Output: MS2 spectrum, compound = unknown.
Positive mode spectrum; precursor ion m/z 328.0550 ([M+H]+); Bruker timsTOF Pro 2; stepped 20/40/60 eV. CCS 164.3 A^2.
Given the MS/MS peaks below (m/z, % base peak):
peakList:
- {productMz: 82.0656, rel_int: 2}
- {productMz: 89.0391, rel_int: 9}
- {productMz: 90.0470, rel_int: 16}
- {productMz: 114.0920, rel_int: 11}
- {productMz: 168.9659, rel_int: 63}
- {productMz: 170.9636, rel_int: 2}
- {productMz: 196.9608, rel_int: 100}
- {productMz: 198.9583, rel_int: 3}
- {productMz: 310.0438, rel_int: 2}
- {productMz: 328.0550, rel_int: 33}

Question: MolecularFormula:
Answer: C14H18BrNO3
Question: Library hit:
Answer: [(2S,4R)-1-(5-bromo-2-methylbenzoyl)-4-methoxypyrrolidin-2-yl]methanol
Question: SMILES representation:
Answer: COC1CC(CO)N(C(=O)c2cc(Br)ccc2C)C1
